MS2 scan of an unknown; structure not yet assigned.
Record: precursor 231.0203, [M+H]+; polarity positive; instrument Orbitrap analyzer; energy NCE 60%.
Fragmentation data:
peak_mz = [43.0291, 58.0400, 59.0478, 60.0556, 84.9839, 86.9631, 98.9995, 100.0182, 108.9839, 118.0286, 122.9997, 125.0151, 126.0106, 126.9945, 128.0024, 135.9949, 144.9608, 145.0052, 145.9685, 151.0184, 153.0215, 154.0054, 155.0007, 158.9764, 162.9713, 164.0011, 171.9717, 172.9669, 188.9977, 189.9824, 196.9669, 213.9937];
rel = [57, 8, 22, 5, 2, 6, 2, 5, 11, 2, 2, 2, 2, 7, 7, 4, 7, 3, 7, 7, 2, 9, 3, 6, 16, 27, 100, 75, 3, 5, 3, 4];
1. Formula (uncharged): C8H8Cl2N4
2. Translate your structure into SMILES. NC(N)=NN=Cc1cccc(Cl)c1Cl
